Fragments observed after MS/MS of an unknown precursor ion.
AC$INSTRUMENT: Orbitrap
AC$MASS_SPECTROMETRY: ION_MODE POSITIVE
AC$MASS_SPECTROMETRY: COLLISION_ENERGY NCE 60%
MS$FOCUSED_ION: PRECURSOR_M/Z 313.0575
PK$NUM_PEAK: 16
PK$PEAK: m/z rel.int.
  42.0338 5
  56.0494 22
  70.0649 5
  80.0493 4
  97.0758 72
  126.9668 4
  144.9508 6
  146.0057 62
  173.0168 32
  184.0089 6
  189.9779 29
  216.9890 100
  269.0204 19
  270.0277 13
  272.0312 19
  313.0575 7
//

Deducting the [M+H]+ adduct from the precursor gives 313.0575 - 1.0073 = 312.0502 Da.
Considering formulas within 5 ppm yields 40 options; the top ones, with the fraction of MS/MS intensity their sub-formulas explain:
C15H12N4S2 -0.4 ppm, 98%
C14H14ClFN2OS +0.9 ppm, 92%
C12H13FN4OS2 -4.0 ppm, 86%
C6H12F4N4O4S -4.2 ppm, 84%
Assigned: C15H12N4S2; ppm error -0.4; rings + double bonds 12.
Identify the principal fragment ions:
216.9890 C10H5N2S2+, loss of C5H8N2
97.0758 C5H9N2+, loss of C10H4N2S2
80.0493 C5H6N+, loss of C10H7N3S2
Spectrum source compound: Cc1cc(C)n(-c2ncnc3scc(-c4cccs4)c23)n1, C15H12N4S2.
